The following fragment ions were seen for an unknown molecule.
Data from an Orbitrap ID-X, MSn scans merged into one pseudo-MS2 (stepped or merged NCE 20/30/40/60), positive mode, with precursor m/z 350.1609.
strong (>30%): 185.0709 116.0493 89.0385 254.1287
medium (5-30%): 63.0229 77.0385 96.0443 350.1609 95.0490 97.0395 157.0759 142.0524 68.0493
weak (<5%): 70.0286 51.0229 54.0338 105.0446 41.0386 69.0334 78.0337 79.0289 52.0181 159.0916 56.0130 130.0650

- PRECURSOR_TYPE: [M+H]+
- Neutral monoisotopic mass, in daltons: 349.1539
- formula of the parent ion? C19H20N5O2+
- Fragment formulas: 254.1287 C15H16N3O+; 185.0709 C11H9N2O+; 77.0385 C6H5+
- Which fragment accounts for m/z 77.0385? C6H5+
- Proposed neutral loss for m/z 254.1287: C4H4N2O
- Telltale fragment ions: 77.0385 = phenyl
- Formula: C19H19N5O2
- Rings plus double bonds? 13
- Notes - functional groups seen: amide, benzene ring, pyrrolidine, pyrazole, pyrimidine
- 2D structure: Cn1nc(-c2ccccc2)cc1C(=O)N1CCC(Oc2ccncn2)C1
